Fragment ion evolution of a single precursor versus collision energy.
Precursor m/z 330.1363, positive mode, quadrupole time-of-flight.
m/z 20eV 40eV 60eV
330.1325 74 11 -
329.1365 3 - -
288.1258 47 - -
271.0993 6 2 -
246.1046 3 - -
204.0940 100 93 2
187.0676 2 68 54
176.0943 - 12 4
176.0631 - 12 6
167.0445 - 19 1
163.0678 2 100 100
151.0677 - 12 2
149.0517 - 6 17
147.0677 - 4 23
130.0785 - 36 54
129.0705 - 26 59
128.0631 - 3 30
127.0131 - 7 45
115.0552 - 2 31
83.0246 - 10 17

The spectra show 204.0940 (C11H11FN3+) as the strongest signal at low energy, with 163.0678 (C9H8FN2+) taking its place at high energy.
{"adduct": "[M+H]+", "formula": "C16H16FN5O2", "smiles": "CC(=O)NC1(c2nc(C)no2)CCN(c2ccc(F)cc2C#N)C1"}
